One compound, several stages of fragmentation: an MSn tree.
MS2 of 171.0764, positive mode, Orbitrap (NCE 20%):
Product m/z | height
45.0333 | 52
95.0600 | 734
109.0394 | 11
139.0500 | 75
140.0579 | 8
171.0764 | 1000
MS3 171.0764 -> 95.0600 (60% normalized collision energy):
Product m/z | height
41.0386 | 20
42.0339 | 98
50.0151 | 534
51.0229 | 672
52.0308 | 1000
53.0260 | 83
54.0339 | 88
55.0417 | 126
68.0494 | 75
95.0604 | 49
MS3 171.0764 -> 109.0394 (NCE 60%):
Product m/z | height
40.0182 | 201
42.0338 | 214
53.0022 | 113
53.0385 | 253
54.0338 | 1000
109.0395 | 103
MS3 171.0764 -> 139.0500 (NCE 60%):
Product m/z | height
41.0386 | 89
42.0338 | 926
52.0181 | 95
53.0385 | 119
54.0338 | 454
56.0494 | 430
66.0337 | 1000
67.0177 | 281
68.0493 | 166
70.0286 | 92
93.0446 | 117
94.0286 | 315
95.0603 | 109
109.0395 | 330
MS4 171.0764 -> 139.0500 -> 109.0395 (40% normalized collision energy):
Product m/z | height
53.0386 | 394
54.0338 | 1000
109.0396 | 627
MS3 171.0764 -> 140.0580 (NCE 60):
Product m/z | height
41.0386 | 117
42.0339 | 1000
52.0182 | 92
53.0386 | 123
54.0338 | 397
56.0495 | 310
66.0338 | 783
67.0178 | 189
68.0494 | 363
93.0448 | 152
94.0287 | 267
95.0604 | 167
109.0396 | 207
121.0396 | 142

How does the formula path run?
C7H11N2O3+ -(C2H4O3)-> C5H7N2+
C7H11N2O3+ -(C2H6O2)-> C5H5N2O+
C7H11N2O3+ -(CH4O)-> C6H7N2O2+ -(CH2O)-> C5H5N2O+
C7H11N2O3+ -(CH3O)-> C6H8N2O2+
Adduct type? [M+H]+
Deduce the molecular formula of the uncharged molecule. C7H10N2O3
SMILES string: COCc1nn(C)cc1C(=O)O
